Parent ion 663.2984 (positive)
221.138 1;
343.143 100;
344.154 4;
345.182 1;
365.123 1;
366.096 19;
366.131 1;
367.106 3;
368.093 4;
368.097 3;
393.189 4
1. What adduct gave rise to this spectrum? [2M+Na]+
2. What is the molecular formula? C17H21FN2O3
3. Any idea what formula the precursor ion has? C34H42F2N4NaO6+
4. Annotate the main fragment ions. 343.143 C17H21FN2NaO3+
5. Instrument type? Bruker timsTOF Pro 2
6. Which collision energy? 20 eV
7. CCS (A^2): 253.7
